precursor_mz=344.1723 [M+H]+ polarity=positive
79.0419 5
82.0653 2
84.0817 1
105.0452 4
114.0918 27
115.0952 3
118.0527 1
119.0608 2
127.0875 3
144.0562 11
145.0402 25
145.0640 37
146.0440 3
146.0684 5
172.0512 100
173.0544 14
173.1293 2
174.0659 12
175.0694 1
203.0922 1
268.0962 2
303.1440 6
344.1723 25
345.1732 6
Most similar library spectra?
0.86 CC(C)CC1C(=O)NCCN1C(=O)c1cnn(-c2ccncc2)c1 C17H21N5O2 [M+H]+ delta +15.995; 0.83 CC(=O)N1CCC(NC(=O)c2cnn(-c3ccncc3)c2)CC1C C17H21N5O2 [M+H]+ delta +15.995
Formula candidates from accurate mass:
C17H21N5O3 (+1.7 ppm), C12H21F4N5O2 (+5.5 ppm), C14H31ClNO4P (-8.4 ppm); 41 CHNOPSFCl formulas within 10 ppm
Anyone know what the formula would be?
C17H21N5O3
Formula, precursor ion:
C17H22N5O3+
What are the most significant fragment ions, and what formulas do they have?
174.0659 C9H8N3O+, 172.0512 C9H6N3O+, 144.0562 C8H6N3+, 114.0918 C6H12NO+, 105.0452 C6H5N2+, 79.0419 C5H5N+
Structure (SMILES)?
CNC(=O)C1(COC)CCCN1C(=O)c1cnn(-c2ccncc2)c1
Instrument:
Bruker timsTOF Pro 2
Which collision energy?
40 eV
CCS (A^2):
191.0
